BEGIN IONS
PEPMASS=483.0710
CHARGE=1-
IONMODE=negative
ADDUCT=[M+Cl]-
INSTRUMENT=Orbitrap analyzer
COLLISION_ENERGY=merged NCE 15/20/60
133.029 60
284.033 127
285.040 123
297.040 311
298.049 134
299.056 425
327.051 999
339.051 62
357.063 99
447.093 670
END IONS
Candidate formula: C21H20O11. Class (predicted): Flavonoids / Flavonoid glycosides. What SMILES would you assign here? O=c1cc(-c2ccc(O)c(O)c2)oc2c(C3OC(CO)C(O)C(O)C3O)c(O)cc(O)c12. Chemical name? Orientin.
